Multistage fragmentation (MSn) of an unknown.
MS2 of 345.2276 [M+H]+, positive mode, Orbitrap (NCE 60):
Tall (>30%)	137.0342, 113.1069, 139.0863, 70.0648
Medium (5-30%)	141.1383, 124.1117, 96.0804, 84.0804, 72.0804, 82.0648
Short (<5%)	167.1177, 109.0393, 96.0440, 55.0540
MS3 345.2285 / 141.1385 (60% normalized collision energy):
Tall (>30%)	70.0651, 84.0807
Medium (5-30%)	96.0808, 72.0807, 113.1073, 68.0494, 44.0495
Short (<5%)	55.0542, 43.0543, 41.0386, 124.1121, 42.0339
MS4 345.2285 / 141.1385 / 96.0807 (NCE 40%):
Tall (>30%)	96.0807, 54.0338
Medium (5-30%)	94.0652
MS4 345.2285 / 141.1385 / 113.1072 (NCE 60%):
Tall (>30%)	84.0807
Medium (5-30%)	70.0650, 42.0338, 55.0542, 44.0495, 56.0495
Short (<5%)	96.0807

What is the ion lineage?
C19H29N4O2+, minus C11H12N2O2 gives C8H17N2+, minus C2H7N gives C6H10N+
C19H29N4O2+, minus C11H12N2O2 gives C8H17N2+, minus C2H4 gives C6H13N2+
1. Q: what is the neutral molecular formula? C19H28N4O2
2. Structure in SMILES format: O=C(Nc1ccc(OC2CCCC2)nc1)N1CCC(N2CCCC2)C1
3. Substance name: N-[6-(cyclopentyloxy)pyridin-3-yl]-[1,3'-bipyrrolidine]-1'-carboxamide
